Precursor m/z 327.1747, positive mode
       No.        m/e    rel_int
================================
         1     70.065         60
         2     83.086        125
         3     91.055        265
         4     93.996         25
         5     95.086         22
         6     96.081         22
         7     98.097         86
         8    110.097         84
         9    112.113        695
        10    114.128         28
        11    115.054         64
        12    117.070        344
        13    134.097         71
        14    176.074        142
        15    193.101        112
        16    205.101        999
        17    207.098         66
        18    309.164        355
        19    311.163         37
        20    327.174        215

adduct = [M+H]+
neutral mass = 326.1664
candidate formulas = C16H23F5O (+1.6 ppm), C16H26N2O3S (+3.1 ppm), C11H27ClN6OS (+5.7 ppm), C10H27N6O2PS (+6.3 ppm), C16H23FN2O4 (+9.9 ppm); 37 CHNOPSFCl formulas within 10 ppm
formula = C16H26N2O3S
fragments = 309.164 C16H25N2O2S+; 176.074 C7H14NO2S+; 117.070 C9H9+; 112.113 C7H14N+; 110.097 C7H12N+; 98.097 C6H12N+; 91.055 C7H7+; 83.086 C6H11+
name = 1-{[(3,5-dimethylpiperidin-1-yl)sulfonyl]amino}-3-phenylpropan-2-ol
smiles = CC1CC(C)CN(S(=O)(=O)NCC(O)Cc2ccccc2)C1
instrument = Bruker timsTOF Pro 2
collision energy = 20/40/60 eV combined
ccs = 173.4
